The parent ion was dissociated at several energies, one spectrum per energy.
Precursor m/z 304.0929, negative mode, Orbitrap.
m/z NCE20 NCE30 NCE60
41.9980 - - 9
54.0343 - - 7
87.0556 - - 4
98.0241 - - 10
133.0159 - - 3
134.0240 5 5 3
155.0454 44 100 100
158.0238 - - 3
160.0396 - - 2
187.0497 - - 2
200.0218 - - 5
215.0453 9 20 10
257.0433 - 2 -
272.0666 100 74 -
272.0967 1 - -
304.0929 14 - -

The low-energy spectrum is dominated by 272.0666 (C13H10N3O4-), the high-energy spectrum by 155.0454 (C6H7N2O3-).
adduct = [M-H]-
formula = C14H15N3O5
smiles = c1c(Oc2cccc(NC(=O)OC)c2)n(C)c(=O)n(C)c1=O
